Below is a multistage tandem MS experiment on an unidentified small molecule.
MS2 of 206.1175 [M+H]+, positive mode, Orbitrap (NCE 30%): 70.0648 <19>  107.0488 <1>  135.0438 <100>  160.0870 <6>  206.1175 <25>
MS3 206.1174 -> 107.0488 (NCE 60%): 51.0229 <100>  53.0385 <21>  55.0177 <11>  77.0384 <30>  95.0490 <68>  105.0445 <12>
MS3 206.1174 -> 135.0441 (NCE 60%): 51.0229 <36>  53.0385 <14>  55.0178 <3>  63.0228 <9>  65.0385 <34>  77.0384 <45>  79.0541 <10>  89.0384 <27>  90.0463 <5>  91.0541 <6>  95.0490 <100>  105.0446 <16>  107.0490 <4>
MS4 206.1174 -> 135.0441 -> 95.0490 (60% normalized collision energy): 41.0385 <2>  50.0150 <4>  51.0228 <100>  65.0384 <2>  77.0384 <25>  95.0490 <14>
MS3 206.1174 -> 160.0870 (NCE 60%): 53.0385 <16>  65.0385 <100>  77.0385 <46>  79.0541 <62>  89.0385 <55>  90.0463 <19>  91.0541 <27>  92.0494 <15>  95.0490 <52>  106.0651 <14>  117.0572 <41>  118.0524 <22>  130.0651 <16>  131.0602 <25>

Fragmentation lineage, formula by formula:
C12H16NO2+ -(C5H9NO)-> C7H7O+
C12H16NO2+ -(C4H9N)-> C8H7O2+ -(C2O)-> C6H7O+
C12H16NO2+ -(CH4NO)-> C11H12O+
FORMULA: C12H15NO2
SMILES: O=C(O)c1cccc(CN2CCCC2)c1
